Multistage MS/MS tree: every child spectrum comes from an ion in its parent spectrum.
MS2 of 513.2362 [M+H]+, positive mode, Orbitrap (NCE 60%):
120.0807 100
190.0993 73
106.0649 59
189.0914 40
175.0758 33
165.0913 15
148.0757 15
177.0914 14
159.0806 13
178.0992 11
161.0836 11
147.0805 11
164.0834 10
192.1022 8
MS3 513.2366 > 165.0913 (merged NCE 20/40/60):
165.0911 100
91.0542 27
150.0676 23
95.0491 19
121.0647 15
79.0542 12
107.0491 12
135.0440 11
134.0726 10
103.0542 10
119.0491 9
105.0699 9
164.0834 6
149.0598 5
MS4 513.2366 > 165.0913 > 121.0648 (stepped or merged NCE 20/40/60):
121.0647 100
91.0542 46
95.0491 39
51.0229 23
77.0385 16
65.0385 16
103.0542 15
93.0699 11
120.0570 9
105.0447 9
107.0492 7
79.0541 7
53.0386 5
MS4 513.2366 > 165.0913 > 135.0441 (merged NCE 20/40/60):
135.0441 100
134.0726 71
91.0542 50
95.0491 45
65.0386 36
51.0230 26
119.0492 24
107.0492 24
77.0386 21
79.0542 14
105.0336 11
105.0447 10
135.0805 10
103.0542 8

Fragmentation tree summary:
C29H32F3N2O3+ -(C19H19F3N2O)-> C10H13O2+ -(C2H4O)-> C8H9O+
C29H32F3N2O3+ -(C19H19F3N2O)-> C10H13O2+ -(C2H6)-> C8H7O2+
Question: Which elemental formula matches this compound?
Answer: C29H31F3N2O3
Question: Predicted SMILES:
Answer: CNC(=O)C(c1ccccc1)N1CCc2cc(OC)c(OC)cc2C1CCc1ccc(C(F)(F)F)cc1
Question: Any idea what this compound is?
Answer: Almorexant
